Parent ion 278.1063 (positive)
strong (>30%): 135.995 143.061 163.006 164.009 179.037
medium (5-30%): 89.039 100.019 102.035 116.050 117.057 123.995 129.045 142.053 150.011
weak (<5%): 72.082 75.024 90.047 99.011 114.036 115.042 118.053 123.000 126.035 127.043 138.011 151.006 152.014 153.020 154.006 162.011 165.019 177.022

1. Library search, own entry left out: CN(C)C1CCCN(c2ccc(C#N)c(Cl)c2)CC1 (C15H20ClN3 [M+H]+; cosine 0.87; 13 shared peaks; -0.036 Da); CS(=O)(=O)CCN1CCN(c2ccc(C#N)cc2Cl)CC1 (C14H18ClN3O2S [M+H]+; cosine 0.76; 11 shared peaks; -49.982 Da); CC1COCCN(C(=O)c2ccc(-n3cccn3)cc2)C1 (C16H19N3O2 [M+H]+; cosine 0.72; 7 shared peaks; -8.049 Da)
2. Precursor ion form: [M+H]+
3. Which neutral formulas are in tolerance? C7H15F4N5S (+2.1 ppm), C14H16ClN3O (+3.0 ppm), C13H16N3O2P (+3.6 ppm); 26 CHNOPSFCl formulas within 10 ppm
4. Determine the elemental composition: C14H16ClN3O
5. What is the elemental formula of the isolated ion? C14H17ClN3O+
6. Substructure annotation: lactam, aniline nitrogen, nitrile, benzene ring, aryl chloride
7. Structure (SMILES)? CCN1CCCN(c2ccc(C#N)c(Cl)c2)CC1=O
8. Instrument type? Bruker timsTOF Pro 2
9. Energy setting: 60 eV
10. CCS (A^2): 169.9
